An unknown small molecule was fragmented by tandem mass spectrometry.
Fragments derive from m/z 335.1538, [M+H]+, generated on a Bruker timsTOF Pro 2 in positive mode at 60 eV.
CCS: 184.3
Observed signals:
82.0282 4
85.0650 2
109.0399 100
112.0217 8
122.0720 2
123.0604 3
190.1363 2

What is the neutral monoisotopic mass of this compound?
334.1463
Parent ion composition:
C16H23N4O2S+
Major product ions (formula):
112.0217 C5H6NS+, 109.0399 C5H5N2O+, 82.0282 C4H4NO+
Neutral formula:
C16H22N4O2S
Structural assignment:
Cc1c(C(=O)N(C)CCc2nccs2)cnn1C1CCOCC1
